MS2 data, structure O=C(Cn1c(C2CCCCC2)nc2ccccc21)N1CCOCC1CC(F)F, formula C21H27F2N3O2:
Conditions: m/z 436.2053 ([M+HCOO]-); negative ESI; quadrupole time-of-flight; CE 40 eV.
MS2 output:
87.025 12 (C4H4FO-)
198.116 14
199.125 13
213.140 100 (C14H17N2-)
239.120 15
257.130 59 (C15H17N2O2-)
282.162 2 (C17H20N3O-)
306.158 2
320.175 6 (C20H22N3O-)
332.174 2 (C21H22N3O-)
350.186 18 (C21H24N3O2-)
